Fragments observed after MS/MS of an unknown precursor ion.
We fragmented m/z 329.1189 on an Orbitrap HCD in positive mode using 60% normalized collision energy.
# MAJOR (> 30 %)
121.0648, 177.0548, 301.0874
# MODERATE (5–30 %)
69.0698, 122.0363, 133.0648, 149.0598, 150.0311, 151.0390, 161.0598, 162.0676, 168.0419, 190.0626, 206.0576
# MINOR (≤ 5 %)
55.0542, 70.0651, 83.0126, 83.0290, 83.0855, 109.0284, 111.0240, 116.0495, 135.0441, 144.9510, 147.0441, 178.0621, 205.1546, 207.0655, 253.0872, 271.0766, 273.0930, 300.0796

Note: [M+H]+ assumed; M = 329.1189 - 1.0073 = 328.1116 Da.
Note: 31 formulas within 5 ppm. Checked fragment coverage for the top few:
C19H17FO4 +1.6 ppm, 97%
C16H18F2O5 -1.8 ppm, 79%
C17H19F3OS +2.3 ppm, 79%
C9H15F3N6O4 +2.9 ppm, 88%
C11H16N6O6 -4.6 ppm, 78%
The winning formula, C19H17FO4, shows a +1.6 ppm deviation and RDBE 11.
Annotated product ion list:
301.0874 C17H14FO4+, loss of ethylene (C2H4)
190.0626 C11H10O3+, loss of C8H8FO
177.0548 C10H9O3+, loss of C9H9FO
162.0676 C10H10O2+, loss of C9H8FO2
161.0598 C10H9O2+, loss of C9H9FO2
Bond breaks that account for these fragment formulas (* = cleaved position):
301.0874 *Oc1ccc2c(=O)c(Oc3ccc(F)cc3)c(C)oc2c1C
The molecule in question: 7-ethoxy-3-(4-fluorophenoxy)-2,8-dimethyl-4H-chromen-4-one (C19H17FO4), SMILES CCOc1ccc2c(=O)c(Oc3ccc(F)cc3)c(C)oc2c1C.
